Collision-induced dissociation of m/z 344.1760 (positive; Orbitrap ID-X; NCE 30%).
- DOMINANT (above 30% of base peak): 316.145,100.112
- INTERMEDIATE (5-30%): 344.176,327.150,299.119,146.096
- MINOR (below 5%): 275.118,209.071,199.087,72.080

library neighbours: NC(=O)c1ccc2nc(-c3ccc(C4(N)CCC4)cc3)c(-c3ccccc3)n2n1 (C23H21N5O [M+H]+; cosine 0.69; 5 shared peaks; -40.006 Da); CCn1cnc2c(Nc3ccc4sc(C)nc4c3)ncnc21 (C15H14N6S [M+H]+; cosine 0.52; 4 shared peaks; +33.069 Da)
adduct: [M+H]+
formula: C22H21N3O
precursor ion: C22H22N3O+
rdbe: 14
class: Organoheterocyclic compounds > Pyridines and derivatives > Phenylpyridines
name: AZD-26
smiles: c1ccccc1-c1cc(C(N)=O)cnc1-c1ccc(C2(N)CCC2)cc1
